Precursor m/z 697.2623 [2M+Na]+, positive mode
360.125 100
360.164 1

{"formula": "C18H19N5S", "instrument": "Bruker timsTOF Pro 2", "collision_energy": "20/40/60 eV combined", "ccs": "268.0"}
